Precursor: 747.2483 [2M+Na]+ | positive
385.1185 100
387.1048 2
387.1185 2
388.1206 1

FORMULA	C18H22N2O4S
RDBE	9
INSTRUMENT	Bruker timsTOF Pro 2
COLLISION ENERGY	20 eV
CCS	254.5
